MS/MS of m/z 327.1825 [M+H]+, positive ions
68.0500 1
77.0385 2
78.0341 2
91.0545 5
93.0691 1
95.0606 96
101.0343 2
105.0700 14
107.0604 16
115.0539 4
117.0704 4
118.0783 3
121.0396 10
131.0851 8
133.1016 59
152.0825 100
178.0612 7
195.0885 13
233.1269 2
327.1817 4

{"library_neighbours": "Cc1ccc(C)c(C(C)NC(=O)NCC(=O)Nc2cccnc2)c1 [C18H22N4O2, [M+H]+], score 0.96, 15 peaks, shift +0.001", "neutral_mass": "326.1743", "formula": "C18H22N4O2", "fragments": "152.0825 C7H10N3O+, 133.1016 C10H13+, 95.0606 C5H7N2+", "groups": "amide, urea, benzene ring, pyridine", "smiles": "Cc1cc(C)cc(C(C)NC(=O)NCC(=O)Nc2cccnc2)c1", "instrument": "Bruker timsTOF Pro 2", "collision_energy": "stepped 20/40/60 eV", "ccs": "184.2"}
